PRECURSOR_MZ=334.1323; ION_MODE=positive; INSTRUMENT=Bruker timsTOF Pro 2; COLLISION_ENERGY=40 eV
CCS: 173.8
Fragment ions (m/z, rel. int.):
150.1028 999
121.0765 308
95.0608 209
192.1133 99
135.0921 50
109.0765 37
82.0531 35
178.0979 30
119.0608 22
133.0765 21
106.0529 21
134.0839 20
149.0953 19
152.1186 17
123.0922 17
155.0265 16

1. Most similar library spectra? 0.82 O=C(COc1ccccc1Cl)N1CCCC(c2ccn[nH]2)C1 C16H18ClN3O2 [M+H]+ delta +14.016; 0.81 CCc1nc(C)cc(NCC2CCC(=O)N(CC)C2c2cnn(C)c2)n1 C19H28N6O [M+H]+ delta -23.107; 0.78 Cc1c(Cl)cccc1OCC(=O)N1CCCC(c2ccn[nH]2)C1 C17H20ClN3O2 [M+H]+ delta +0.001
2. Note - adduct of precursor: [M+H]+
3. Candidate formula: C17H20ClN3O2
4. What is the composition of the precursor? C17H21ClN3O2+
5. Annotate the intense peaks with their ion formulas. 192.1133 C10H14N3O+, 150.1028 C8H12N3+, 135.0921 C8H11N2+, 121.0765 C7H9N2+, 109.0765 C6H9N2+, 95.0608 C5H7N2+, 82.0531 C4H6N2+
6. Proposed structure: Cc1cc(Cl)ccc1OCC(=O)N1CCCC(c2ncc[nH]2)C1
7. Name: 2-(4-chloro-2-methylphenoxy)-1-[3-(1H-imidazol-2-yl)piperidin-1-yl]ethan-1-one
